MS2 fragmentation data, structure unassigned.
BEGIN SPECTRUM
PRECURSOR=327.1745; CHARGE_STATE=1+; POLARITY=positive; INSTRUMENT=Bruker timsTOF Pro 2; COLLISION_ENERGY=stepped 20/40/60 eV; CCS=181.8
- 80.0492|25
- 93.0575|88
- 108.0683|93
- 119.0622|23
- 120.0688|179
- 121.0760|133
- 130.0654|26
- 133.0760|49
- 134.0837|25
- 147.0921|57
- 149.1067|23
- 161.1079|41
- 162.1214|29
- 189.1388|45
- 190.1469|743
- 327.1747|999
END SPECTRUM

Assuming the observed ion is [M+H]+, M is 327.1745 - 1.0073 = 326.1672 Da.
formula_candidates=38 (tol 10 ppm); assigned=C16H26N2O3S; error=+2.5 ppm; rdbe=5
Key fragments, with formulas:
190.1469 C12H18N2+, loss of C4H9O3S
189.1388 C12H17N2+, loss of C4H10O3S
161.1079 C10H13N2+, loss of C6H14O3S
147.0921 C9H11N2+, loss of C7H16O3S
133.0760 C8H9N2+, loss of C8H18O3S
121.0760 C7H9N2+, loss of C9H18O3S
120.0688 C7H8N2+, loss of C9H19O3S
108.0683 C6H8N2+, loss of C10H19O3S
93.0575 C6H7N+, loss of C10H20NO3S
Pretty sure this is c1(NS(=O)(=O)CC(C)OC)cccc(N2CCCCCC2)c1 - formula checks out as C16H26N2O3S.
